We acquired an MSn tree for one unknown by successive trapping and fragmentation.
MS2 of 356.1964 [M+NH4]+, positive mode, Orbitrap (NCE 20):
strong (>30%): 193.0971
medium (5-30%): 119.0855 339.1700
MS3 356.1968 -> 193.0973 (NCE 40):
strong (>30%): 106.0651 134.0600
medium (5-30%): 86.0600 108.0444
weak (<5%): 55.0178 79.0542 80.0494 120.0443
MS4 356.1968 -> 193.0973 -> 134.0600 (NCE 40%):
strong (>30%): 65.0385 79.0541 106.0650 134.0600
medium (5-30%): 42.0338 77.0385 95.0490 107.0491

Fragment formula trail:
C20H26N3O3+ -(C10H13NO)-> C10H13N2O2+ -(C2H5NO)-> C8H8NO+
1. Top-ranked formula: C20H22N2O3
2. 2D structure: CNC(=O)C1CN(C(=O)Cc2cc(C)ccc2C)c2ccccc2O1
